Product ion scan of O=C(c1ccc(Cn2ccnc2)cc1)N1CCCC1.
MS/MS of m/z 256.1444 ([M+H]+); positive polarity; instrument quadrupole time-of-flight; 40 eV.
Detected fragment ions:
160.113: 100
91.055: 67
118.042: 30
188.108: 28
90.047: 14
159.105: 11
118.066: 10
160.076: 7
132.081: 6
173.083: 5
128.062: 5
117.070: 4
